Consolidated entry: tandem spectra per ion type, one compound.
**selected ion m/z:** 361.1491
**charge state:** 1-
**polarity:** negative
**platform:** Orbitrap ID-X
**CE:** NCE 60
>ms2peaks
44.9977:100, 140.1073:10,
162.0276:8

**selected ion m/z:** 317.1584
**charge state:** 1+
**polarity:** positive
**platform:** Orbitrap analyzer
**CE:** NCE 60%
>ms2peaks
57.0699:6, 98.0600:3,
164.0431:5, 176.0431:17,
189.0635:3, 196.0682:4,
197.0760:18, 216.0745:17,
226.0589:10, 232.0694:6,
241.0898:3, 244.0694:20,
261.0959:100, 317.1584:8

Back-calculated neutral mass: 316.1509 from 361.1491 as [M+HCOO]-, 316.1511 from 317.1584 as [M+H]+.
{"formula": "C14H19F3N4O", "fragments": "from the [M+H]+ precursor, 261.0959 C10H12F3N4O+, 244.0694 C10H9F3N3O+, 226.0589 C10H7F3N3+, 216.0745 C9H9F3N3+, 176.0431 C6H5F3N3+", "smiles": "CC(C)(C)NC(=O)C1CCN(c2cc(C(F)(F)F)ncn2)C1"}
